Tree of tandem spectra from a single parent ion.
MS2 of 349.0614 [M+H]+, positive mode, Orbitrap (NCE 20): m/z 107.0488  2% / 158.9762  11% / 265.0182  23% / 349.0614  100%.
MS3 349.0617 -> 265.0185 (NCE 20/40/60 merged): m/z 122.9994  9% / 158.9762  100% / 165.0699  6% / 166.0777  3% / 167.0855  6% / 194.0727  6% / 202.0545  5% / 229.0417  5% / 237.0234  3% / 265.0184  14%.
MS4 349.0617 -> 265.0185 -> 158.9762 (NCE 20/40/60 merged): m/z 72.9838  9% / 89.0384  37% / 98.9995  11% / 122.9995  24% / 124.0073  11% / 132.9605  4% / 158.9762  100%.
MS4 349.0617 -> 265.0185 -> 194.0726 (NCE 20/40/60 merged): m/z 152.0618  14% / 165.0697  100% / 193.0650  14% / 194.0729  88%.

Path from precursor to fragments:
C16H15Cl2N4O+ -(C2H4N4)-> C14H11Cl2O+ -(C7H6O)-> C7H5Cl2+
C16H15Cl2N4O+ -(C2H4N4)-> C14H11Cl2O+ -(Cl2H)-> C14H10O+
FORMULA: C16H14Cl2N4O
SMILES: Clc1ccc(COc2cccc(CNc3ncn[nH]3)c2)c(Cl)c1
